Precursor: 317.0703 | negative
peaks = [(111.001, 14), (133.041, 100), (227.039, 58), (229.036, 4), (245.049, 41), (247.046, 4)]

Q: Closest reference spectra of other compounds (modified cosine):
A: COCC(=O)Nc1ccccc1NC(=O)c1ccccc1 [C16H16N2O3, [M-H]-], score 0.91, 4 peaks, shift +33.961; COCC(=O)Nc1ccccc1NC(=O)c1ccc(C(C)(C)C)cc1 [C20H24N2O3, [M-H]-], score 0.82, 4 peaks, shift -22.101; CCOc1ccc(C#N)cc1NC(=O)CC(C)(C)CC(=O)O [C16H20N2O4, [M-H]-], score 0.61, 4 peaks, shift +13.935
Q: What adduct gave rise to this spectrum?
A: [M-H]-
Q: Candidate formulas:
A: C16H15ClN2O3 (+1.4 ppm), C11H16Cl2N6O (+4.1 ppm), C19H11FN2O2 (-9.1 ppm); 77 CHNOPSFCl formulas within 10 ppm
Q: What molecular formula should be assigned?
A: C16H15ClN2O3
Q: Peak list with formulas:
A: 245.049 C13H10ClN2O-, 227.039 C13H8ClN2-, 133.041 C7H5N2O-
Q: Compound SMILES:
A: O(C)CC(=O)Nc1ccccc1NC(=O)c1ccc(Cl)cc1
Q: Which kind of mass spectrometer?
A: Bruker timsTOF Pro 2
Q: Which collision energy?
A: 40 eV
Q: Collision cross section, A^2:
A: 172.3
